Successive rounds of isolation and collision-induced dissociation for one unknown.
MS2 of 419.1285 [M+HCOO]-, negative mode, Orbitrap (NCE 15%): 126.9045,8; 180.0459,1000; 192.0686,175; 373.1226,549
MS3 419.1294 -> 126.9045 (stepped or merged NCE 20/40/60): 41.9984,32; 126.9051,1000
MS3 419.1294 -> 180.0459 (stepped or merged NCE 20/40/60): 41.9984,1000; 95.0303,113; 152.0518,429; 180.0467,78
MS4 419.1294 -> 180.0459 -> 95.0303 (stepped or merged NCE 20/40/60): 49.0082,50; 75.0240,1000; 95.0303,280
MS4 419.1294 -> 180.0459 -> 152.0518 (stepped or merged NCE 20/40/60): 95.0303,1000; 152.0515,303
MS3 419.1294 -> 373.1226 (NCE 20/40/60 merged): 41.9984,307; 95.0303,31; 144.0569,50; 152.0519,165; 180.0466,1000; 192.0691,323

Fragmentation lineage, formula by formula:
C18H17F2N6O4- -(CH2O2)-> C17H15F2N6O2-
FORMULA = C17H16F2N6O2
SMILES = Cc1nnnn1-c1cc(NC(=O)NCC(O)c2ccc(F)cc2)ccc1F
